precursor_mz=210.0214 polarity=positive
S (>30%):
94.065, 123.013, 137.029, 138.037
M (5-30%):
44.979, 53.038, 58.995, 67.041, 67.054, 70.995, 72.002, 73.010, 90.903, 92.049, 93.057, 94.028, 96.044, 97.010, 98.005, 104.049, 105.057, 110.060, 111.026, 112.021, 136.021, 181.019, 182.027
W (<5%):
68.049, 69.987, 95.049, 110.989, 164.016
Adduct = [M+H]+
Neutral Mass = 209.0147
Formula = C9H7NO3S
Fragments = 138.037 C7H8NS+; 137.029 C7H7NS+; 136.021 C7H6NS+; 123.013 C6H5NS+; 98.005 C4H4NS+
Groups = carboxylic acid, furan, thiazole
Smiles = Cc1sc(-c2ccco2)nc1C(=O)O
Instrument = Orbitrap ID-X
Collision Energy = NCE 60%
